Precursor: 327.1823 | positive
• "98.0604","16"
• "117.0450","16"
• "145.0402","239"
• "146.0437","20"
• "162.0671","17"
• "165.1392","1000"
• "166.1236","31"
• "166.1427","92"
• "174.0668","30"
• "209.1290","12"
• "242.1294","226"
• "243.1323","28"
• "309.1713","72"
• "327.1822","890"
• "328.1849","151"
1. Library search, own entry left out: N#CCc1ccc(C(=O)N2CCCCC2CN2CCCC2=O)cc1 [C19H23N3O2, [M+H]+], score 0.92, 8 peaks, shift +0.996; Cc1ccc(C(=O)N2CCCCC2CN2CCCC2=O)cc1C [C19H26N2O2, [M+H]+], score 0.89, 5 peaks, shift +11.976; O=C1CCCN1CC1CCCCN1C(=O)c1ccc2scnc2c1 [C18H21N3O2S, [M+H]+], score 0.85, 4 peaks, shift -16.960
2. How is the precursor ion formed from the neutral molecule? [M+H]+
3. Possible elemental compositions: C18H22N4O2 (+2.3 ppm), C13H28FN2O4P (-6.3 ppm), C11H27FN6S2 (+8.5 ppm); 33 CHNOPSFCl formulas within 10 ppm
4. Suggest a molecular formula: C18H22N4O2
5. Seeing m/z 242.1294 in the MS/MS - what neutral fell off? C4H7NO
6. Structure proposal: O=C1CCCN1CC1CCCCN1C(=O)c1cc2cccn2cn1
7. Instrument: Bruker timsTOF Pro 2
8. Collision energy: 20 eV
9. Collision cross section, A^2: 175.4
